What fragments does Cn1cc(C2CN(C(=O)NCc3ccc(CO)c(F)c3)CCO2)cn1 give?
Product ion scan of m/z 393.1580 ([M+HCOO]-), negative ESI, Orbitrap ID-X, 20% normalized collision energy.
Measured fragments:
dominant (>30%): 44.998. intermediate (5-30%): 347.153 166.098. minor (<5%): 180.046.
